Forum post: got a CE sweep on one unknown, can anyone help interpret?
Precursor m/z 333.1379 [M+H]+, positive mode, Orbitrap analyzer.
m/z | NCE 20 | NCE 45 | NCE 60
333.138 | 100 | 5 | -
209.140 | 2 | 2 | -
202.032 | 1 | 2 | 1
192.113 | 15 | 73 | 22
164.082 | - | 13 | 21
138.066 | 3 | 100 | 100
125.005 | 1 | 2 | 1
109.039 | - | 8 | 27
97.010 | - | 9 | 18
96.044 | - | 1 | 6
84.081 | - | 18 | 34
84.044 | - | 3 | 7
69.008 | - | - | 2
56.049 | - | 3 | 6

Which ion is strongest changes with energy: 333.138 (C16H21N4O2S+) at the low end, 138.066 (C6H8N3O+) at the high end.
Q: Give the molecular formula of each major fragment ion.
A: 192.113 C10H14N3O+, 164.082 C8H10N3O+, 138.066 C6H8N3O+, 109.039 C5H5N2O+, 97.010 C5H5S+, 84.081 C5H10N+
Q: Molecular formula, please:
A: C16H20N4O2S
Q: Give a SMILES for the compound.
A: c1(N2CCC(NC(=O)Cc3cccs3)CC2)nc(=O)cc(C)[nH]1
